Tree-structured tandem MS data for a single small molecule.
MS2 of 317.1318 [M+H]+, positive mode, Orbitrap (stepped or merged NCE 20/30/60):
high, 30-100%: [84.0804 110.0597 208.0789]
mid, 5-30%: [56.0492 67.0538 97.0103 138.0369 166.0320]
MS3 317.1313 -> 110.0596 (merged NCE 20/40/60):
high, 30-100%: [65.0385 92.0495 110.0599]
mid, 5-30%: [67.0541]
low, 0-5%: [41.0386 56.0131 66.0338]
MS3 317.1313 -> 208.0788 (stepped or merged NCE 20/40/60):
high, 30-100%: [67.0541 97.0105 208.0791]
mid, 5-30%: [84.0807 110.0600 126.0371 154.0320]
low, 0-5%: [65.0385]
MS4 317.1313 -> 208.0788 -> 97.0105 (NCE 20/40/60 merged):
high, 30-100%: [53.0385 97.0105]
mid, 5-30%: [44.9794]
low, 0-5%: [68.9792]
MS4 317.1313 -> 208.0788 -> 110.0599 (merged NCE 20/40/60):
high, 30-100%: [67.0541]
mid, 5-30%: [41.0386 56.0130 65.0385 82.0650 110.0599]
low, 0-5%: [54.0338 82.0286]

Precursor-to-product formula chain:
C17H21N2O2S+ -(C11H13NOS)-> C6H8NO+
C17H21N2O2S+ -(C6H7NO)-> C11H14NOS+ -(C6H9NO)-> C5H5S+
C17H21N2O2S+ -(C6H7NO)-> C11H14NOS+ -(C5H6S)-> C6H8NO+
FORMULA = C17H20N2O2S
SMILES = Cc1cccc(OC2CCN(C(=O)Cc3cccs3)CC2)n1
